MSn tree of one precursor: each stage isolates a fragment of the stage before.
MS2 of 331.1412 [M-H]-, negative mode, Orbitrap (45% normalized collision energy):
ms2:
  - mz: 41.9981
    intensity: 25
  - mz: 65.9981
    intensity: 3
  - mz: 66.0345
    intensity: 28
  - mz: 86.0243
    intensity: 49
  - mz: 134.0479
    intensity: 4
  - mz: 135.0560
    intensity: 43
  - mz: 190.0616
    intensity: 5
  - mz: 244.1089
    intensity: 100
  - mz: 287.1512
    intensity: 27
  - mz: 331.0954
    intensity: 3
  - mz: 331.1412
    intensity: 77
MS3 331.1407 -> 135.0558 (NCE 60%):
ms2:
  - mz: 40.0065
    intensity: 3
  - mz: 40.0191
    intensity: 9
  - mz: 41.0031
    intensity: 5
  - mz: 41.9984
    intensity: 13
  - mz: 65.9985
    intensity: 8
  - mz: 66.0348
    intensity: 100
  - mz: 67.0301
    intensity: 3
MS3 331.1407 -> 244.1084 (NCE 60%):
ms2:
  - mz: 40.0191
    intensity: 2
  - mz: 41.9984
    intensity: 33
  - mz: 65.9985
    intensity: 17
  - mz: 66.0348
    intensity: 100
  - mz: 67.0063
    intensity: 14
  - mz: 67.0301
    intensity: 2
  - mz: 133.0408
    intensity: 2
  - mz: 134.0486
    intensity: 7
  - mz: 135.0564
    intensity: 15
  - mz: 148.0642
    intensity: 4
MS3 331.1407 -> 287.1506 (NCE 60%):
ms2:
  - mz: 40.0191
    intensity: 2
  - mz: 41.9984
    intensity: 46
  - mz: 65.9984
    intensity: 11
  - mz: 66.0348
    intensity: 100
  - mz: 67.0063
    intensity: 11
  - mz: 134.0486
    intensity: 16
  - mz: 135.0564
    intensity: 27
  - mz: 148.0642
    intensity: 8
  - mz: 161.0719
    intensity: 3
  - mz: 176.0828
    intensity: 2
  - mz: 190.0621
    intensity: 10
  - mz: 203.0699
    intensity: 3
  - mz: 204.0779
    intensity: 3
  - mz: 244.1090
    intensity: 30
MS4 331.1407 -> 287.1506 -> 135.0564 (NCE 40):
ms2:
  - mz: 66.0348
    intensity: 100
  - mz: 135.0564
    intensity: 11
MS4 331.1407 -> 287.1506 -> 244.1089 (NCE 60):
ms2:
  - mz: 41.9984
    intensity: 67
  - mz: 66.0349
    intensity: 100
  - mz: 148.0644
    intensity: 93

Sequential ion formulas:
C16H19N4O4- -(C9H12N2O3)-> C7H7N2O-
C16H19N4O4- -(C3H5NO2)-> C13H14N3O2-
C16H19N4O4- -(CO2)-> C15H19N4O2- -(C8H12N2O)-> C7H7N2O-
C16H19N4O4- -(CO2)-> C15H19N4O2- -(C2H5N)-> C13H14N3O2-
1. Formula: C16H20N4O4
2. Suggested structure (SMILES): O=C(c1cc(=O)[nH]c(C2CC2)n1)N1CCC(N2CCOC2=O)CC1
